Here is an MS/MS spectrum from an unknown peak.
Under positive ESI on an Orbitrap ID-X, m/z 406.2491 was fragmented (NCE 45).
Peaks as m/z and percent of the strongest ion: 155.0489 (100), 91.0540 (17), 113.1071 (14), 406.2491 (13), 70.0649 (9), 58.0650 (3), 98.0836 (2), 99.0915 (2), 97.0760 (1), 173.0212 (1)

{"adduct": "[M+H]+", "formula": "C25H31N3O2", "groups": "amide, tertiary amine, benzene ring, piperidine, piperazine, alkyne", "smiles": "CN1CCN(CC#CCOC2CCN(C(=O)c3cccc4ccccc34)CC2)CC1"}
